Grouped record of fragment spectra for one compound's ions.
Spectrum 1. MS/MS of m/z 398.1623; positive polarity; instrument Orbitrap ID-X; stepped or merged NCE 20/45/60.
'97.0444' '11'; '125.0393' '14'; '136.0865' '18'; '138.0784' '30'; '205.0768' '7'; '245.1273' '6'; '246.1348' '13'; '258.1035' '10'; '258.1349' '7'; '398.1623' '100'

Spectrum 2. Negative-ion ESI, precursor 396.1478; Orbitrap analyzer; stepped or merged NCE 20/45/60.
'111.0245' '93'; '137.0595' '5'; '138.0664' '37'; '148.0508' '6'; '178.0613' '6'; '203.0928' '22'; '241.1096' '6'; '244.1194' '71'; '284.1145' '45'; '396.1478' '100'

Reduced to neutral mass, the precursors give 397.1550 from 398.1623 as [M+H]+; 397.1551 from 396.1478 as [M-H]-.
{"formula": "C20H20FN5O3", "fragments": "from the [M-H]- precursor, 284.1145 C14H14N5O2-; 244.1194 C12H14N5O-; 203.0928 C10H11N4O-; 178.0613 C8H8N3O2-; 148.0508 C7H6N3O-", "smiles": "Cc1[nH]c(-n2nc(C3CC3)cc2NC(=O)COc2ccccc2F)nc(=O)c1C"}
